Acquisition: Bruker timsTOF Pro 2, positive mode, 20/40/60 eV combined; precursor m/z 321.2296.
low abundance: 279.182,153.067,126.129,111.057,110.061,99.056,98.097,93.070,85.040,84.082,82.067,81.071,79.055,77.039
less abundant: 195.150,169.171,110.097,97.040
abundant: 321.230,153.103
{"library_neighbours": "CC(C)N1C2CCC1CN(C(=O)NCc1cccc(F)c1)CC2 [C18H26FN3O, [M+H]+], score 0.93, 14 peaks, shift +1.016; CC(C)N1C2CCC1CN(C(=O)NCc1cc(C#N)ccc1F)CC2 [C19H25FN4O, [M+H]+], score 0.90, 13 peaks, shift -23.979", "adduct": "[M+H]+", "candidate_formulas": "C14H29FN4O3 (-0.1 ppm), C17H28N4O2 (+3.4 ppm), C17H36OS2 (+4.9 ppm); 12 CHNOPSFCl formulas within 10 ppm", "formula": "C17H28N4O2", "fragments": "195.150 C11H19N2O+, 169.171 C10H21N2+, 153.103 C8H13N2O+, 110.097 C7H12N+, 97.040 C4H5N2O+", "smiles": "CCc1cc(CNC(=O)N2CCC3CCC(C2)N3C(C)C)on1"}
